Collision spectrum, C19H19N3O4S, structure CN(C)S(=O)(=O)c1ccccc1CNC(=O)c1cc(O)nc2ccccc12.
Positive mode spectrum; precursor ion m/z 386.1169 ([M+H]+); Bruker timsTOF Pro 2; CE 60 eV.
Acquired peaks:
M/Z       intensity annotation
-----------------------------
116.0502  100       C8H6N+
91.0547   10        C7H7+
89.0392   10        C7H5+
144.0449  8         C9H6NO+
132.0812  5
109.0113  4         C6H5S+
CCS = 187.0
